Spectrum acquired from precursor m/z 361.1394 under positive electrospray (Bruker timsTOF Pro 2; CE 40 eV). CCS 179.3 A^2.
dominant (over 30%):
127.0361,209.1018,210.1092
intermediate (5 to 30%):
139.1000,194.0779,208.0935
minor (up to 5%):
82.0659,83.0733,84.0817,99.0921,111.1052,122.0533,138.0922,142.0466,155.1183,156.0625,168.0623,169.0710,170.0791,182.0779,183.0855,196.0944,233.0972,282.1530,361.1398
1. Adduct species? [M+H]+
2. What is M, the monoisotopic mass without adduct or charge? 360.1319
3. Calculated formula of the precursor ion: C16H23F2N2O3S+
4. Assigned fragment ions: 210.1092 C12H14F2N+, 208.0935 C12H12F2N+, 127.0361 C7H5F2+
5. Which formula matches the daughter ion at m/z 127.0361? C7H5F2+
6. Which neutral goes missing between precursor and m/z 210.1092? C4H9NO3S
7. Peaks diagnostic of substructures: 84.0817 = tetrahydropyridinium (piperidine type)
8. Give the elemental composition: C16H22F2N2O3S
9. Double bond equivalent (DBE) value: 6
10. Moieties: amide; tertiary amine; benzene ring; piperidine; aryl fluoride
11. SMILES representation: CC(C(=O)NC1CCCN(Cc2c(F)cccc2F)C1)S(C)(=O)=O
